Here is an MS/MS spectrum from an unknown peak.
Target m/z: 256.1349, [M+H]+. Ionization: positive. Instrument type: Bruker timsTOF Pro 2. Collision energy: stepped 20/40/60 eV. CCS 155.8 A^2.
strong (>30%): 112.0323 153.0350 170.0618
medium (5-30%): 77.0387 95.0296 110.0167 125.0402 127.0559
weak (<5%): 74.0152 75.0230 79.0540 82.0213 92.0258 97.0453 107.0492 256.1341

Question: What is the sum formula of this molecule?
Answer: C13H18FNO3
Question: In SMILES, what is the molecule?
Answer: CCC(C)(CO)NC(=O)c1cccc(OC)c1F
Question: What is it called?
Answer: 2-fluoro-N-(1-hydroxy-2-methylbutan-2-yl)-3-methoxybenzamide
